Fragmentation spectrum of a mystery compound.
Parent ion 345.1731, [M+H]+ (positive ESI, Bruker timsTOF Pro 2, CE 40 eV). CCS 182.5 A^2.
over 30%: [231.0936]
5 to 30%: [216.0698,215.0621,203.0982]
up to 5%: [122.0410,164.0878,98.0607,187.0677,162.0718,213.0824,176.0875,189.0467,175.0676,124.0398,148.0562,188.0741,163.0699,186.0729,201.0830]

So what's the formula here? C18H21FN4O2
Substructure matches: amide, benzene ring, pyrrolidine, pyrazole, aryl fluoride
Can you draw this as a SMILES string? O=C(c1cnn(-c2ccc(F)cc2)c1C(C)C)N1CCC(C(N)=O)C1
